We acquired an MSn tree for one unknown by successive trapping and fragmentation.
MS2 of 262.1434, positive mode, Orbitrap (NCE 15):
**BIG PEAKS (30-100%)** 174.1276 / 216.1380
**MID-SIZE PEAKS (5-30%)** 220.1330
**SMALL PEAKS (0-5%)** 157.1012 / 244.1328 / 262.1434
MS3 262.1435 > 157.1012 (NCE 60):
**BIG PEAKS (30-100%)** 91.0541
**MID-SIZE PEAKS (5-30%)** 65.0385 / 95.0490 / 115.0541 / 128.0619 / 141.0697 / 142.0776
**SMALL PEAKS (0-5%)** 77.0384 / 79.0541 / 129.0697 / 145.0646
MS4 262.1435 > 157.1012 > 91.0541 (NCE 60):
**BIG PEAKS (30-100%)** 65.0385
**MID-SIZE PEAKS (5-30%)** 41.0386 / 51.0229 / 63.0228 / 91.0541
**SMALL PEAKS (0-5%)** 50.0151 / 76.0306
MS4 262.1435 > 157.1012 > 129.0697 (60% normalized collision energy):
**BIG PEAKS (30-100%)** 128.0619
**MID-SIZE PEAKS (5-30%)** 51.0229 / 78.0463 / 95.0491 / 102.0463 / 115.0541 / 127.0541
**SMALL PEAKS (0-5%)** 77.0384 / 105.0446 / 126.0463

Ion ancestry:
C15H20NO3+ -(C3H7NO3)-> C12H13+ -(C5H6)-> C7H7+
C15H20NO3+ -(C3H7NO3)-> C12H13+ -(C2H4)-> C10H9+
- State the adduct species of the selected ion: [M+H]+
- Assigned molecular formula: C15H19NO3
- Top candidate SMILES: CC(=O)NC1(C(=O)O)CCC(c2ccccc2)CC1
